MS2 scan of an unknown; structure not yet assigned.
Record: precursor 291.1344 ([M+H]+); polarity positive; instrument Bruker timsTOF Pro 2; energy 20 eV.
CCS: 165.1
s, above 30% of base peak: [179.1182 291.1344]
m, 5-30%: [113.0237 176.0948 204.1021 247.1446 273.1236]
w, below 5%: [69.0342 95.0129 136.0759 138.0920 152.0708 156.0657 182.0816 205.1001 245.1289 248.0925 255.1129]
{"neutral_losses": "H2O (water) to 273.1236, H4O2 (two waters) to 255.1129, CO2 (carbon dioxide) to 247.1446", "formula": "C15H18N2O4", "groups": "carboxylic acid, amide, phenol, aniline nitrogen, benzene ring, piperazine", "smiles": "O=C(O)C1(C(=O)N2CCN(c3cccc(O)c3)CC2)CC1", "name": "1-[4-(3-hydroxyphenyl)piperazine-1-carbonyl]cyclopropane-1-carboxylic acid"}
